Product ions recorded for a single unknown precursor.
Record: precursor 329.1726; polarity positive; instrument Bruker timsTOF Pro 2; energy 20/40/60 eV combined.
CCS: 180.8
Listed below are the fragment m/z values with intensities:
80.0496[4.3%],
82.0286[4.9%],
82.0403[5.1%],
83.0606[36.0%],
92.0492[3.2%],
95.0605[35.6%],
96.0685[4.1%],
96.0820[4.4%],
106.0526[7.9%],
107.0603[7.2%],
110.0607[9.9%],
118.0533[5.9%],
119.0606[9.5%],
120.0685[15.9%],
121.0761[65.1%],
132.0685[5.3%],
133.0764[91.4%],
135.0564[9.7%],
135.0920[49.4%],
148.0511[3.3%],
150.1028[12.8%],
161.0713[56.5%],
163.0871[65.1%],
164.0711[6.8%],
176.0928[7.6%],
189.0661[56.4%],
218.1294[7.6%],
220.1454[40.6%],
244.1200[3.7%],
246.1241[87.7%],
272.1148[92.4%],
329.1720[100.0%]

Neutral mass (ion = [M+H]+): 329.1726 - 1.0073 = 328.1653 Da.
Mass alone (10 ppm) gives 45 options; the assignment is C16H20N6O2, error +1.7 ppm, RDBE 10.
My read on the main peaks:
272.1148 C13H14N5O2+, loss of C3H7N
246.1241 C13H16N3O2+, loss of C3H5N3
163.0871 C9H11N2O+, loss of C7H10N4O
133.0764 C8H9N2+, loss of C8H12N4O2
121.0761 C7H9N2+, loss of C9H12N4O2
Answer: C16H20N6O2, Cn1ccnc1C1C(C(=O)Nc2cn[nH]c2)CCC(=O)N1C1CC1
